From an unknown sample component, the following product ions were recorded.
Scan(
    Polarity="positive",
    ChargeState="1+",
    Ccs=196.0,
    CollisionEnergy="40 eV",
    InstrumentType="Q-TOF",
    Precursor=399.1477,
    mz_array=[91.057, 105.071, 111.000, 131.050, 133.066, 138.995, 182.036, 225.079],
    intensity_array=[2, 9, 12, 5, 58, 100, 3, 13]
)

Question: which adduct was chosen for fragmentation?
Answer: [M+H]+
Question: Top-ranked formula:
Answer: C22H23ClN2O3
Question: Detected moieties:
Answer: amide, benzene ring, piperazine, aryl chloride
Question: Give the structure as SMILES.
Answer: O=C(CC1CCOc2ccccc21)N1CCN(C(=O)c2ccc(Cl)cc2)CC1
